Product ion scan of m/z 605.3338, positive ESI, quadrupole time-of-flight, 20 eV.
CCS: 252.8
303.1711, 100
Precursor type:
[2M+H]+
Neutral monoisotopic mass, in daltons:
302.1630
Provide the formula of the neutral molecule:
C17H22N2O3
IHD?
8
